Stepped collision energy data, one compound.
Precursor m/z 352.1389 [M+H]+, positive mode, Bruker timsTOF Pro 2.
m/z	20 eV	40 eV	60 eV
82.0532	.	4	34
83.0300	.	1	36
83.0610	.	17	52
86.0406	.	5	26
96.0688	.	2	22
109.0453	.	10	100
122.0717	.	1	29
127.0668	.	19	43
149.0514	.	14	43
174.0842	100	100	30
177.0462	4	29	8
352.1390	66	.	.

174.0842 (C7H10F2N3+) rules the low-energy spectrum, and 109.0453 (C7H6F+) rules the high-energy one.
{"formula": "C16H16F3N5O", "smiles": "Cc1ccc(-c2noc(C(C)Nc3cnn(CC(F)F)c3)n2)cc1F"}
